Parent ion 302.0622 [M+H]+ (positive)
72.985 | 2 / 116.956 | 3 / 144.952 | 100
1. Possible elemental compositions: C10H17ClFNO4S (-0.5 ppm), C13H16ClNO3S (+3.3 ppm), C11H7N7O4 (-3.4 ppm), C11H9F6NO2 (+3.9 ppm); 51 CHNOPSFCl formulas within 10 ppm
2. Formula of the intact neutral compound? C13H16ClNO3S
3. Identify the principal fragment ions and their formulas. 144.952 C5H2ClOS+
4. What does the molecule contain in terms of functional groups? carboxylic acid, amide, piperidine, thiophene, aryl chloride
5. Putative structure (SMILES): O=C(O)CCC1CCCN(C(=O)c2ccc(Cl)s2)C1
6. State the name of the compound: 3-[1-(5-chlorothiophene-2-carbonyl)piperidin-3-yl]propanoic acid
7. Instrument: Bruker timsTOF Pro 2
8. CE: 40 eV
